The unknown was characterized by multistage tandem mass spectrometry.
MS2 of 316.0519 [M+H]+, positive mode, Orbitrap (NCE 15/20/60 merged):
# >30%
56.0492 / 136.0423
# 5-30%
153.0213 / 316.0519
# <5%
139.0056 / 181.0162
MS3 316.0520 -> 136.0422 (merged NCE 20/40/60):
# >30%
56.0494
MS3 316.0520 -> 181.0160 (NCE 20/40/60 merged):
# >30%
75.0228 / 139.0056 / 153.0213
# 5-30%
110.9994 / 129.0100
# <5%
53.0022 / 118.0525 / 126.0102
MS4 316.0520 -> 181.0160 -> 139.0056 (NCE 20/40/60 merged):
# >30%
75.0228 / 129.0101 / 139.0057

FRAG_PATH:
C12H15ClN3O3S+ -(C8H5ClN2O)-> C4H10NO2S+
C12H15ClN3O3S+ -(C4H9NO2S)-> C8H6ClN2O+ -(C2H2O)-> C6H4ClN2+
Empirical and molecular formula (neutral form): C12H14ClN3O3S
Structural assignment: CS(=O)(=O)CCC(N)c1nc(-c2ccc(Cl)cc2)no1
